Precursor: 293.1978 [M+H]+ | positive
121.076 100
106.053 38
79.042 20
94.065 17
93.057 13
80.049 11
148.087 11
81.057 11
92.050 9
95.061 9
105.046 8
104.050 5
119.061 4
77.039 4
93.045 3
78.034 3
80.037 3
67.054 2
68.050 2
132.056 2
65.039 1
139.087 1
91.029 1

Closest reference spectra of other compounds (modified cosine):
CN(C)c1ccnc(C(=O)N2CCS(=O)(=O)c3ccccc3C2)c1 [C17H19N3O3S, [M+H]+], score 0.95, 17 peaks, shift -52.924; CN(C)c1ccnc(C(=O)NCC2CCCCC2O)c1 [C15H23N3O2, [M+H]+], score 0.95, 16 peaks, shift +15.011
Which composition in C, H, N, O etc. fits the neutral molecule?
C15H24N4O2
Structure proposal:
CCC(NC(=O)c1cc(N(C)C)ccn1)(C(N)=O)C(C)C
Instrument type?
Bruker timsTOF Pro 2
Which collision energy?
60 eV
CCS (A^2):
171.8
